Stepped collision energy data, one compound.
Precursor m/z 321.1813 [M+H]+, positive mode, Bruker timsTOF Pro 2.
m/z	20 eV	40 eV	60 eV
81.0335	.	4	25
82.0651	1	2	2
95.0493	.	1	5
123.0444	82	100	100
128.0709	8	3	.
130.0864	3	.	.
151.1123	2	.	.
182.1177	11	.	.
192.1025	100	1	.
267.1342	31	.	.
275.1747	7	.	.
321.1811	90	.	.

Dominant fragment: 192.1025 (C11H14NO2+) at low energy, 123.0444 (C7H7O2+) at high energy.
1. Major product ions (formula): 267.1342 C13H19N2O4+; 192.1025 C11H14NO2+; 182.1177 C10H16NO2+; 123.0444 C7H7O2+; 81.0335 C5H5O+
2. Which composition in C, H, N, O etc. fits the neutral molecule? C17H24N2O4
3. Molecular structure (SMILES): Cc1cc(C(=O)NC2CC(N(CC(=O)O)CC3CC3)C2)c(C)o1
4. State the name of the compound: 2-[(cyclopropylmethyl)[3-(2,5-dimethylfuran-3-amido)cyclobutyl]amino]acetic acid
